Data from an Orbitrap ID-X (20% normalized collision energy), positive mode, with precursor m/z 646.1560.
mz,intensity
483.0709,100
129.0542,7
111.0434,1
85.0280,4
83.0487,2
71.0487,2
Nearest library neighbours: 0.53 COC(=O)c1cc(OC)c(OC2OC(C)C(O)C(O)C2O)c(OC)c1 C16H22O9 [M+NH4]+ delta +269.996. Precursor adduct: [M+NH4]+. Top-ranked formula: C33H24O13. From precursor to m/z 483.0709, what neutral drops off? C6H13NO4. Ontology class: Coumarins and derivatives / Coumarin glycosides. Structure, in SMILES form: CC1OC(Oc2ccc3ccc(=O)oc3c2-c2c(O)ccc3cc(Oc4ccc5ccc(=O)oc5c4)c(=O)oc23)C(O)C(O)C1O. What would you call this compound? Edgeworoside A. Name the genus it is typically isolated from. Edgeworthia.
